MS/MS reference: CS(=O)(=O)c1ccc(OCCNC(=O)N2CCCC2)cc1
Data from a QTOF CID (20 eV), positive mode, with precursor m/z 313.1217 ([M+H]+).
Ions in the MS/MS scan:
#mz	Height
72.081	0.10
98.061	1.00
141.103	0.08
313.122	0.39
CCS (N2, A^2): 178.5
